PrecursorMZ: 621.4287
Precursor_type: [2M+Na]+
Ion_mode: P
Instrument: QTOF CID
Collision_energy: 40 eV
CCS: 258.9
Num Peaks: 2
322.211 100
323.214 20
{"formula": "C15H29N3O3"}
